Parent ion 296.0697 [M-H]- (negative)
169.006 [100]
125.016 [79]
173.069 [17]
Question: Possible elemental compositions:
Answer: C14H16ClNO4 (+0.6 ppm), C11H17ClFNO5 (-3.2 ppm), C12H15N3O4S (-4.5 ppm), C12H21ClFNS2 (-6.1 ppm); 43 CHNOPSFCl formulas within 10 ppm
Question: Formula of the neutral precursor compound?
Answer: C14H16ClNO4
Question: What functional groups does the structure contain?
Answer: carboxylic acid; amide; benzene ring; morpholine; aryl chloride
Question: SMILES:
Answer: Cc1c(Cl)cccc1C(=O)N1CCOC(CC(=O)O)C1
Question: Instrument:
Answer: Bruker timsTOF Pro 2
Question: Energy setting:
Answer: 40 eV
Question: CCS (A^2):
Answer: 177.2
